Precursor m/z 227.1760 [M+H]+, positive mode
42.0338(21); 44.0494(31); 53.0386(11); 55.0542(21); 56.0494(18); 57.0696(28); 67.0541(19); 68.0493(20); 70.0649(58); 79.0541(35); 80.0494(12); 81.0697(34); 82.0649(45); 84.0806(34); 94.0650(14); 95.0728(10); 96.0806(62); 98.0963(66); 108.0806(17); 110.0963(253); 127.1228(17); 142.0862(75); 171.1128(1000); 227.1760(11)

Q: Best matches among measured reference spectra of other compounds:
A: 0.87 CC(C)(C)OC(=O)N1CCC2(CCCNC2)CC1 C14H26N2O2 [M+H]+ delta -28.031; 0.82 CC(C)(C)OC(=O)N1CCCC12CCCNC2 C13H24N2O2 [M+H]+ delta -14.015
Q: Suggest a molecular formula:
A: C12H22N2O2
Q: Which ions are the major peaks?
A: 171.1128 C8H15N2O2+; 142.0862 C7H12NO2+; 110.0963 C7H12N+; 98.0963 C6H12N+; 96.0806 C6H10N+; 82.0649 C5H8N+; 79.0541 C6H7+; 70.0649 C4H8N+
Q: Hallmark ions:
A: 84.0806 = tetrahydropyridinium (piperidine type); 57.0696 = butyl cation
Q: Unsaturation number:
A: 3
Q: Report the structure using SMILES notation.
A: CC(C)(C)OC(=O)N1CCCC2(CNC2)C1
Q: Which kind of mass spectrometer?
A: Orbitrap ID-X, MSn scans merged into one pseudo-MS2
Q: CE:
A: NCE 15/20/40/60 merged
